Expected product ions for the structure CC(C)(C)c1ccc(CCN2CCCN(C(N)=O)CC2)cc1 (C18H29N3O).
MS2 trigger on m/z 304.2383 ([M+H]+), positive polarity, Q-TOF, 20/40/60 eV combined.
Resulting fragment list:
261.2329 100
304.2387 13
161.1328 13
131.0859 8
146.1094 7
113.1075 2
105.0702 2
CCS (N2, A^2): 172.9
